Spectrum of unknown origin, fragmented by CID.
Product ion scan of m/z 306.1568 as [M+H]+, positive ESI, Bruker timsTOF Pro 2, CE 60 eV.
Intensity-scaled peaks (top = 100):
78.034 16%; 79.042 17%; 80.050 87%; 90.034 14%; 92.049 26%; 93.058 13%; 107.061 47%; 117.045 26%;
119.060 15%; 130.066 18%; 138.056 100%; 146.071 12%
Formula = C14H19N5O3
Smiles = COC1CN(C(=O)c2cc(C(C)C)on2)CC1c1c[nH]nn1
